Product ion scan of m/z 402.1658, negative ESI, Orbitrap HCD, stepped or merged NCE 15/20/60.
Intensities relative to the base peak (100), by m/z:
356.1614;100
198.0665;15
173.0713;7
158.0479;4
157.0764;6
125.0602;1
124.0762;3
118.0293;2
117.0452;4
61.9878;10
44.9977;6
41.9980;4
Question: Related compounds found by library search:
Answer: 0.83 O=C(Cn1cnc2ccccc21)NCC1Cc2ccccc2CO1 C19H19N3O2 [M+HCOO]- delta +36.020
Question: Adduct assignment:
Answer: [M+HCOO]-
Question: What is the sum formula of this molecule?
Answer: C19H23N3O4
Question: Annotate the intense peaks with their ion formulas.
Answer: 356.1614 C19H22N3O4-; 198.0665 C11H8N3O-; 173.0713 C10H9N2O-
Question: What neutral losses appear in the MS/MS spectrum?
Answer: CH2O2 (formic acid from the adduct) to 356.1614
Question: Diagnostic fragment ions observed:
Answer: 41.9980 = cyanate
Question: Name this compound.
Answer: 4-[3-(2-methoxyphenyl)-1-methyl-1H-pyrazole-4-amido]cyclohexane-1-carboxylic acid
Question: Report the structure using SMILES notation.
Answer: COc1ccccc1-c1nn(C)cc1C(=O)NC1CCC(C(=O)O)CC1
